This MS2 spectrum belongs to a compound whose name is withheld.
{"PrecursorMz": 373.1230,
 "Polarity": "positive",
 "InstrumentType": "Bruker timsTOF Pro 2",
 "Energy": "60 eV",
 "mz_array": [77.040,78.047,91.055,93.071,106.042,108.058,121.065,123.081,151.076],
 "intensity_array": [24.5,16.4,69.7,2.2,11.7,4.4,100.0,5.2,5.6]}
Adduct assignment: [M+H]+. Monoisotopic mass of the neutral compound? 372.1144. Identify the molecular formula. C19H20N2O4S. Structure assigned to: N-[(2,5-dimethoxyphenyl)methyl]-3-methylquinoline-8-sulfonamide. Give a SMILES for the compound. COc1ccc(OC)c(CNS(=O)(=O)c2cccc3cc(C)cnc23)c1.
